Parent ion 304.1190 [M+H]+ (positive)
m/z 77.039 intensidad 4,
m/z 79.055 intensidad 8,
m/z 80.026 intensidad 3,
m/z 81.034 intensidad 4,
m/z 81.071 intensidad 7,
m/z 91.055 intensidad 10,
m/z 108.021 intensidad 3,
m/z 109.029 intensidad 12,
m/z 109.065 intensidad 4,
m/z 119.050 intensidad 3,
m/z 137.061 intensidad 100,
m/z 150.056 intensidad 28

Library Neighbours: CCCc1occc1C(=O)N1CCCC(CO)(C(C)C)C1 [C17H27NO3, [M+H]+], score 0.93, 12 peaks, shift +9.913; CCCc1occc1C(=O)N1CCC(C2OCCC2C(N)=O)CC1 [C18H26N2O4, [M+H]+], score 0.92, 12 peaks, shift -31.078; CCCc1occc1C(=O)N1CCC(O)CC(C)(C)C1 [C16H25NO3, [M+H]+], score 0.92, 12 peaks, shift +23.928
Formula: C16H17NO5
Fragments: 150.056 C8H8NO2+, 137.061 C8H9O2+, 109.029 C6H5O2+, 91.055 C7H7+, 79.055 C6H7+
Diagnostic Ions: 77.039 = phenyl
Groups: carboxylic acid, amide, methoxy, benzene ring, furan
Smiles: CCCc1occc1C(=O)Nc1ccc(C(=O)O)cc1OC
Instrument: Bruker timsTOF Pro 2
Collision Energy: 20/40/60 eV combined
Ccs: 172.8
